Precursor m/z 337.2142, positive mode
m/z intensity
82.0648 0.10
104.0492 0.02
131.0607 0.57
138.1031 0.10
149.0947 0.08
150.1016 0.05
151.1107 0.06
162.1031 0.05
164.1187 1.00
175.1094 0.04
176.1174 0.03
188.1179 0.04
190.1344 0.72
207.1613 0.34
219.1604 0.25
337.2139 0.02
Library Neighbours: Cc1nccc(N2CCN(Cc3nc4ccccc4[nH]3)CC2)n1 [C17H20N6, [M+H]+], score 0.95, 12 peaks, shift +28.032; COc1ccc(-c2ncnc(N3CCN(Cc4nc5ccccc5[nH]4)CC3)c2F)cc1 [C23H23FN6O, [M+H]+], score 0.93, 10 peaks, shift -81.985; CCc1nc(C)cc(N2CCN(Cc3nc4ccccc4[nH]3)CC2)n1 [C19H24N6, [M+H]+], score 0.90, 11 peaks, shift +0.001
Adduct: [M+H]+
Formula: C19H24N6
Groups: tertiary amine; benzene ring; piperazine; imidazole; pyrimidine
Smiles: c12ccccc1[nH]c(CN1CCN(c3cc(C(C)C)ncn3)CC1)n2
Name: 2-({4-[6-(propan-2-yl)pyrimidin-4-yl]piperazin-1-yl}methyl)-1H-1,3-benzodiazole
Instrument: Bruker timsTOF Pro 2
Collision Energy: 40 eV
Ccs: 190.7
